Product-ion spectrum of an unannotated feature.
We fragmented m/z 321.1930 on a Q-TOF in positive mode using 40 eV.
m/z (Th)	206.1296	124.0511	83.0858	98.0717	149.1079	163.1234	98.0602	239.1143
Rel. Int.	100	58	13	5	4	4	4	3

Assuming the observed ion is [M+H]+, M is 321.1930 - 1.0073 = 320.1857 Da.
Accurate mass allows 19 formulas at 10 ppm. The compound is C16H24N4O3 (+2.8 ppm, 7 rings plus double bonds).
Product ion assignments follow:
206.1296 C11H16N3O+, loss of C5H9NO2
149.1079 C9H13N2+, loss of C7H12N2O3
124.0511 C5H6N3O+, loss of C11H19NO2
98.0717 C4H8N3+, loss of C12H17NO3
83.0858 C6H11+, loss of C10H14N4O3
Bond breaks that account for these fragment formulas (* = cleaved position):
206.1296 *C(=O)Nc1cn(C)nc1C1CCCCC1
149.1079 *c1cn(*)nc1C1CCCCC1
124.0511 *C(=O)Nc1cn(C)nc1*
98.0717 *Nc1cn(C)nc1*
All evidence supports C16H24N4O3 with the connectivity Cn1cc(NC(=O)NC2CC(C(=O)O)C2)c(C2CCCCC2)n1.
A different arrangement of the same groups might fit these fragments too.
